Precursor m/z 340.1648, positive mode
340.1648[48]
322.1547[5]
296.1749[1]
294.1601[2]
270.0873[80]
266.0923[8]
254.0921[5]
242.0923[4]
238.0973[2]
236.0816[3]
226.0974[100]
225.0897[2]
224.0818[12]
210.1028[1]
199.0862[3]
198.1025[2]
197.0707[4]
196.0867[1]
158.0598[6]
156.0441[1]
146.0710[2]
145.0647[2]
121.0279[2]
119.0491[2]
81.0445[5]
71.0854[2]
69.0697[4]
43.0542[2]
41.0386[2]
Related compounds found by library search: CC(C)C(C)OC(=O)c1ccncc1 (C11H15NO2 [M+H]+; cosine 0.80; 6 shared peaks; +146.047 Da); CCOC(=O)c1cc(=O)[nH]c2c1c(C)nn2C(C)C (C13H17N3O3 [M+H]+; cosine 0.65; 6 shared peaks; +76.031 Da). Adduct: [M+H]+. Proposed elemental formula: C19H21N3O3. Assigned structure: Cc1cc(-c2ccc(OCCC(C)C)cc2)nc2cc(C(=O)O)nn12. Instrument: Orbitrap ID-X. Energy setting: 45% (normalized).
